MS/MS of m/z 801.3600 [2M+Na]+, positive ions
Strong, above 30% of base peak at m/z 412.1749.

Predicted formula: C22H23N5O2. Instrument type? Bruker timsTOF Pro 2. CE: 60 eV. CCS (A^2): 286.8.
